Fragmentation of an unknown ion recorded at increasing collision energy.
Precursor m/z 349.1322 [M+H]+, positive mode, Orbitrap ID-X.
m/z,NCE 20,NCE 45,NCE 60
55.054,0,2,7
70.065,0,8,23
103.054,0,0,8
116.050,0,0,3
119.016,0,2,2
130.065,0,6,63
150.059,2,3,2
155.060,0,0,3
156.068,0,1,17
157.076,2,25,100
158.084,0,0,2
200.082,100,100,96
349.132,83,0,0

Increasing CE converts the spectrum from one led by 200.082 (C11H10N3O+) to one led by 157.076 (C10H9N2+).
Question: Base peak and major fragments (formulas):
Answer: 200.082 C11H10N3O+, 157.076 C10H9N2+, 70.065 C4H8N+
Question: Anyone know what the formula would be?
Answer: C16H20N4O3S
Question: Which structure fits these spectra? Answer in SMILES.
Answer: CN(C(=O)NCc1ccccc1-n1ccnc1)C1CCS(=O)(=O)C1
